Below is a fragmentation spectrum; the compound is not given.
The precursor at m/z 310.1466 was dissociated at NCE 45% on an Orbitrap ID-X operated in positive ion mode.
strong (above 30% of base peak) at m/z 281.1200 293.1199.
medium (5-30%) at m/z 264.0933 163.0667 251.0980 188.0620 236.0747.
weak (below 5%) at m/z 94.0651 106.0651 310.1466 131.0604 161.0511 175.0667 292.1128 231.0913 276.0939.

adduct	[M+H]+
neutral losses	H3N (ammonia) to 293.1199
formula	C17H16FN5
groups	primary amine; aniline nitrogen; benzene ring; pyrimidine; aryl fluoride
smiles	NCc1ccc(Nc2ncc(F)c(Nc3ccccc3)n2)cc1
